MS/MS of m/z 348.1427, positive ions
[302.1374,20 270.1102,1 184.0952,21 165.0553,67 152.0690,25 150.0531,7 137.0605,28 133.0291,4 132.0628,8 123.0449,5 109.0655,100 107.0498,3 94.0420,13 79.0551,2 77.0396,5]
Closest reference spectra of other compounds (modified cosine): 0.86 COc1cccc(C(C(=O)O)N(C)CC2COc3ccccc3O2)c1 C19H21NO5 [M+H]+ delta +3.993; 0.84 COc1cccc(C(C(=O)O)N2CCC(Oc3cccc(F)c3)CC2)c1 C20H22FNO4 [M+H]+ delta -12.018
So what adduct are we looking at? [M+H]+
Which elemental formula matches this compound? C16H20F3NO4
What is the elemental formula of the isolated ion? C16H21F3NO4+
What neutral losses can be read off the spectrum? CH2O2 (formic acid (or H2O + CO)) to 302.1374
Propose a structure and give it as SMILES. COc1cccc(C(C(=O)O)N2CCC(OC)(C(F)(F)F)CC2)c1
Instrument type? Bruker timsTOF Pro 2
Energy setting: 40 eV
CCS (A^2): 176.1
